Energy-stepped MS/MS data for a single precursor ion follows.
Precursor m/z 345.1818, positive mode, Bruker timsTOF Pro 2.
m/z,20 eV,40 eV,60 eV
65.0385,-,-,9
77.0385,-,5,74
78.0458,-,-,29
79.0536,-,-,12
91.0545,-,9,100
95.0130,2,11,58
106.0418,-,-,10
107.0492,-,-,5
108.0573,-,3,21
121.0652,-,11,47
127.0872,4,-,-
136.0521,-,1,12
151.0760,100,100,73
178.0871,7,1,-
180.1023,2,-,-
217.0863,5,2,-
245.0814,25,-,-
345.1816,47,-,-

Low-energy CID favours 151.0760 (C9H11O2+), whereas high-energy CID favours 91.0545 (C7H7+).
Name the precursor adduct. [M+H]+
Assign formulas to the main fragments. 151.0760 C9H11O2+, 136.0521 C8H8O2+, 121.0652 C8H9O+, 108.0573 C7H8O+, 95.0130 C5H3O2+, 91.0545 C7H7+, 79.0536 C6H7+, 78.0458 C6H6+
MolecularFormula: C19H24N2O4
Top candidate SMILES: COc1cc(CNC2CCN(C(=O)c3ccoc3)CC2)cc(OC)c1
